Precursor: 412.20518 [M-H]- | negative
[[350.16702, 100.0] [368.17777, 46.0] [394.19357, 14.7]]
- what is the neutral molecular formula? C21H28BN3O5
- Which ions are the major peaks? 394.19357 C21H25BN3O4-; 368.17777 C19H23BN3O4-; 350.16702 C19H21BN3O3-
- Unsaturation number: 10
- Which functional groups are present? amide; alcohol; benzene ring; pyridine
- Assigned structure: CC(C)CC(NC(=O)C(NC(=O)c1cccc(-c2ccccc2)n1)C(C)O)B(O)O
- What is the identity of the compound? Delanzomib
- Instrument: Orbitrap ID-X
- CE: NCE 20%
